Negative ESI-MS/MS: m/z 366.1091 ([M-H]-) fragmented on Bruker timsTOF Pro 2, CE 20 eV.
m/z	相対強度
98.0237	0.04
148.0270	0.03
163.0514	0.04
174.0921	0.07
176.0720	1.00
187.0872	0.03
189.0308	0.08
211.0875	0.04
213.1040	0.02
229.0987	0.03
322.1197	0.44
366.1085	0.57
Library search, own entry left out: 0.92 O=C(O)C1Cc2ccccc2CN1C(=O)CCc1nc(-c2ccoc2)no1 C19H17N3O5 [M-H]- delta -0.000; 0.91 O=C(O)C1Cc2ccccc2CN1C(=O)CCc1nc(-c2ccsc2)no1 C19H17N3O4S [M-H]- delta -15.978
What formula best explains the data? C19H17N3O5
Major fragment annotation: 322.1197 C18H16N3O3-; 189.0308 C9H5N2O3-; 176.0720 C10H10NO2-; 174.0921 C11H12NO-; 98.0237 C4H4NO2-
Give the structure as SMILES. O=C(O)C1Cc2ccccc2CN1C(=O)CCc1nc(-c2ccco2)no1
